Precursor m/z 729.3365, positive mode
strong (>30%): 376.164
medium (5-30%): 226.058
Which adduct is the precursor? [2M+Na]+. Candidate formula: C20H23N3O3. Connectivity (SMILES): CCC(C)c1ccccc1OCC(=O)N1CC(=O)Nc2c(C)ccnc21. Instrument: Bruker timsTOF Pro 2. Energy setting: 40 eV. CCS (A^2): 268.6.
